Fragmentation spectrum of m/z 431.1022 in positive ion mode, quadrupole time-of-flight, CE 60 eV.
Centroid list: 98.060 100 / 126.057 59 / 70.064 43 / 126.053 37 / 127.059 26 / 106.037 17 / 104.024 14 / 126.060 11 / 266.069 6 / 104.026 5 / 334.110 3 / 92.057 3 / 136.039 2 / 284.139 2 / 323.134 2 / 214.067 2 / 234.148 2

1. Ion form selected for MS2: [M+Na]+
2. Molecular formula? C22H17FN2O5
3. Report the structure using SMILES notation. c1(-c2ccccc2C(=O)OCCN2C(=O)CCC2=O)ncc(-c2ccc(F)cc2)o1
